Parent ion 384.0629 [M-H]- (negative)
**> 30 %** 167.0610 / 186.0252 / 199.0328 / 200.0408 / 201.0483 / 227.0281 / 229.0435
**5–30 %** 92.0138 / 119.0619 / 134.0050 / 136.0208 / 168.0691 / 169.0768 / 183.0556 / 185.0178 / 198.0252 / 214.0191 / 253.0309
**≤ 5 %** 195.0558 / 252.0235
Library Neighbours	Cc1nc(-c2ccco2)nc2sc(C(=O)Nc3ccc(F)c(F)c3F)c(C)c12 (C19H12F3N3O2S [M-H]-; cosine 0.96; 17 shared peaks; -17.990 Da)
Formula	C19H13F2N3O2S
Smiles	Cc1nc(-c2ccco2)nc2sc(C(=O)Nc3ccc(F)cc3F)c(C)c12
Instrument	Bruker timsTOF Pro 2
Collision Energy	60 eV
Ccs	189.6
